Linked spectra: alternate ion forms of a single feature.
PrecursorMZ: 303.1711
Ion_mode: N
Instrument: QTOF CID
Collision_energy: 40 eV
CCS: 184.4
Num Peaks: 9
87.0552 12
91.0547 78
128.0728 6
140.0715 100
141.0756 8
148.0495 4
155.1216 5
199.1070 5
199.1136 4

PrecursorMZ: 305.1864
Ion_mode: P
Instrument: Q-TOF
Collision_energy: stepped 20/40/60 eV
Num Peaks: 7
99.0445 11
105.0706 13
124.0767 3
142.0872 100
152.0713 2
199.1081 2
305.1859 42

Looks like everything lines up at 304.1784 from 303.1711 as [M-H]-; 304.1791 from 305.1864 as [M+H]+ neutral.
- Which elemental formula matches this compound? C17H24N2O3
- What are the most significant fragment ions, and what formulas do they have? from the [M+H]+ precursor, 142.0872 C7H12NO2+; 105.0706 C8H9+; 99.0445 C5H7O2+
- Connectivity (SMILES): Cc1ccccc1CN(C)C(=O)CN1CCCC(C(=O)O)C1
- Record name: 1-({methyl[(2-methylphenyl)methyl]carbamoyl}methyl)piperidine-3-carboxylic acid
